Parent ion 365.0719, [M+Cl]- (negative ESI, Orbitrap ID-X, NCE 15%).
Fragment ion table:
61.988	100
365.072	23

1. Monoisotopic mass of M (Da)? 330.1038
2. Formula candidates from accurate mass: C10H12F6N6 (-0.8 ppm), C18H11FN6 (-1.3 ppm), C13H22F3O2PS (-1.6 ppm), C17H18N2O3S (-4.0 ppm); 38 CHNOPSFCl formulas within 5 ppm
3. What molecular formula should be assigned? C17H18N2O3S
4. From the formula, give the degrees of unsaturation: 10
